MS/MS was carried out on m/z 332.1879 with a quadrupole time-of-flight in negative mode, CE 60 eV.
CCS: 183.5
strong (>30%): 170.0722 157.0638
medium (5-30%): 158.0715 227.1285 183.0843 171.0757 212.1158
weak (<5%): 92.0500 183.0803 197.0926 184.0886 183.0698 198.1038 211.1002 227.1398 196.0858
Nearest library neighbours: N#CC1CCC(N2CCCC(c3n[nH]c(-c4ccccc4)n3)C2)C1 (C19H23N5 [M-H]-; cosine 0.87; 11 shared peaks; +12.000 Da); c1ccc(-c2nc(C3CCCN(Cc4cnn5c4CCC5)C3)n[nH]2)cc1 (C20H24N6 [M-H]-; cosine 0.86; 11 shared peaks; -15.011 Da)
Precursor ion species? [M-H]-
Monoisotopic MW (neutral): 333.1953
Based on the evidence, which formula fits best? C20H23N5
Enter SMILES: c1ccc(-c2nc(C3CCCN(CCc4cccnc4)C3)n[nH]2)cc1
